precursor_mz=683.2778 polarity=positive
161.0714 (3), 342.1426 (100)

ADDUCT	[2M+H]+
NEUTRAL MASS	341.1351
FORMULA	C16H18F3N3O2
PRECURSOR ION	C32H37F6N6O4+
FRAGMENTS	342.1426 C16H19F3N3O2+
SMILES	C=CCN(CC(F)(F)F)C(=O)CCc1c(C)[nH]c(=O)c(C#N)c1C
INSTRUMENT	Bruker timsTOF Pro 2
COLLISION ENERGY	40 eV
CCS	246.7
